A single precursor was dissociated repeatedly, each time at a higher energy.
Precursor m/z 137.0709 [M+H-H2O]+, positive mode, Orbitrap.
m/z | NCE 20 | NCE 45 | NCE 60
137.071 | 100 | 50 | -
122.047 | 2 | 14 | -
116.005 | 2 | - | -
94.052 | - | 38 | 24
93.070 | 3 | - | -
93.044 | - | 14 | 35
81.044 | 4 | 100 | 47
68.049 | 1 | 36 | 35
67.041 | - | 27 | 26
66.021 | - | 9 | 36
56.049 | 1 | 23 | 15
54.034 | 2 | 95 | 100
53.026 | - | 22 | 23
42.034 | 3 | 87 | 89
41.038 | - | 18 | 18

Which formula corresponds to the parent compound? C7H10N2O2. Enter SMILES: CCc1cc(C(=O)O)nn1C. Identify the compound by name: 5-ethyl-1-methyl-1H-pyrazole-3-carboxylic acid.
